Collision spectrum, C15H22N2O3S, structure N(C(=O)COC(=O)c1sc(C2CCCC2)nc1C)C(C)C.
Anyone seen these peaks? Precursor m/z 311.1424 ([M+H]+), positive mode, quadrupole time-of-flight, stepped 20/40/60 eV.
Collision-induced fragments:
High (>30%)	212.075 [C10H14NO2S+], 311.143 [C15H23N2O3S+]
Mid (5-30%)	157.020 [C6H7NO2S+], 214.071
Low (<5%)	100.022 [C4H6NS+], 144.012 [C5H6NO2S+], 156.012 [C6H6NO2S+], 168.085 [C9H14NS+], 170.028 [C7H8NO2S+], 183.036 [C8H9NO2S+], 194.064 [C10H12NOS+]
